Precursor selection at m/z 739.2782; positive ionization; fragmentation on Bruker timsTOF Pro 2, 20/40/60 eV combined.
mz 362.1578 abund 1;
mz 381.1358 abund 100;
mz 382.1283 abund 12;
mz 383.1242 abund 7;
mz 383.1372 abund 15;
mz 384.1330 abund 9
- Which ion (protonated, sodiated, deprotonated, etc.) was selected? [2M+Na]+
- Neutral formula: C20H23ClN2O2
- Which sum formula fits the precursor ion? C40H46Cl2N4NaO4+
